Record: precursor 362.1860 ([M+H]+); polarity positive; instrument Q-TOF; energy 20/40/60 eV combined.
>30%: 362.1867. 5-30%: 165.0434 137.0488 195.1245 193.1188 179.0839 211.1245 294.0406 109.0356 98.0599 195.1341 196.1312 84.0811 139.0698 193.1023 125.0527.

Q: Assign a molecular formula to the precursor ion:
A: C22H24N3O2+
Q: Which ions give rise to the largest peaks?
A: 165.0434 C11H5N2+, 98.0599 C5H8NO+, 84.0811 C5H10N+
Q: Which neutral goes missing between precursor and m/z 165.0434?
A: C11H19NO2
Q: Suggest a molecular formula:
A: C22H23N3O2
Q: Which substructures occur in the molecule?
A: amide; phenol; aniline nitrogen; benzene ring; pyridine; piperazine
Q: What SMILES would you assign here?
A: O=C(CCc1ccccc1O)N1CCN(c2cncc3ccccc23)CC1
